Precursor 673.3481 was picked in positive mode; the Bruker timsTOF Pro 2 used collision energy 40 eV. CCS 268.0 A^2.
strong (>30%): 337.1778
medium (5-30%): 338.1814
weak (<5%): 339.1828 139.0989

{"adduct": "[2M+H]+", "formula": "C18H20N6O", "fragments": "337.1778 C18H21N6O+, 139.0989 C6H11N4+", "groups": "amide; benzene ring; pyrazole", "smiles": "Cc1ccc(-c2cc(C(=O)NCc3nncn3C3CC3)n[nH]2)c(C)c1"}
